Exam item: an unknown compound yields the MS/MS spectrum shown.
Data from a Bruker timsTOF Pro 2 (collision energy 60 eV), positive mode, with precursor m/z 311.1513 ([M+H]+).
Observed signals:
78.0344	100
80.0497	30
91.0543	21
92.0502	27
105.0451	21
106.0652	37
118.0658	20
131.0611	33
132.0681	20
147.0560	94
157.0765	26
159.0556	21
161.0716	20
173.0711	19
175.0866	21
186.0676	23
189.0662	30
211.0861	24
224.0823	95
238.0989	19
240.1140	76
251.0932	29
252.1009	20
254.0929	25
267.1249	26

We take [M+H]+, so the intact neutral weighs 311.1513 - 1.0073 = 310.1440 Da.
A 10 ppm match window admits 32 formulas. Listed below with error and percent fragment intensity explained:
C10H18N10S +1.2 ppm, 97%
C15H23N2O3P -2.0 ppm, 97%
C17H18N4O2 +3.4 ppm, 100%
C12H19ClN8 +6.1 ppm, 97%
C10H15FN10O +8.4 ppm, 100%
Tied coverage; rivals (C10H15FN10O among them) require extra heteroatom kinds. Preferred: C17H18N4O2, +3.4 ppm, RDBE 11.
Interpretation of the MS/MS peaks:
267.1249 C15H15N4O+, loss of C2H4O
251.0932 C14H11N4O+, loss of C3H8O
189.0662 C10H9N2O2+, loss of C7H10N2
186.0676 C10H8N3O+, loss of C7H11NO
157.0765 C10H9N2+, loss of C7H10N2O2
131.0611 C8H7N2+, loss of C9H12N2O2
92.0502 C6H6N+, loss of C11H13N3O2
80.0497 C5H6N+, loss of C12H13N3O2
78.0344 C5H4N+, loss of C12H15N3O2
Which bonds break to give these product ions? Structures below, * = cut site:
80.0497 *c1ccccn1
78.0344 *c1ccccn1
The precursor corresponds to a C17H18N4O2 species with structure c1c(C(C)C)nc2onc(C)c2c1C(=O)N(C)c1ccccn1.
